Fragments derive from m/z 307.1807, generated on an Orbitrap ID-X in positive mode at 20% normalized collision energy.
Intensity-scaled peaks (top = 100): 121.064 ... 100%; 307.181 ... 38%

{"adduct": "[M]+", "formula": "C20H23N2O+", "smiles": "COc1cccc(C[n+]2cn(Cc3ccccc3)c(C)c2C)c1", "name": "Lepidiline C"}
